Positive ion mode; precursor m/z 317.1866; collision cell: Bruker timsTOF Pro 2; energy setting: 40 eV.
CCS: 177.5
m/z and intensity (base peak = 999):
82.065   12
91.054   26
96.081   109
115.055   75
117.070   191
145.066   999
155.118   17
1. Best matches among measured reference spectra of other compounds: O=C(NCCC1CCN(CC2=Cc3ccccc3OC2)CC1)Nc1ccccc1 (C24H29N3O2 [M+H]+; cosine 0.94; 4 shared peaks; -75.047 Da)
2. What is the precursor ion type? [M+H]+
3. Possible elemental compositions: C9H26FN6O3P (+1.6 ppm), C18H24N2O3 (+2.0 ppm), C8H22F2N8O3 (+3.3 ppm); 24 CHNOPSFCl formulas within 10 ppm
4. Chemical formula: C18H24N2O3
5. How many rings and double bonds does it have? 8
6. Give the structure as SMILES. CNC(=O)CC1(O)CCCN(C(=O)c2ccc3c(c2)CCC3)C1
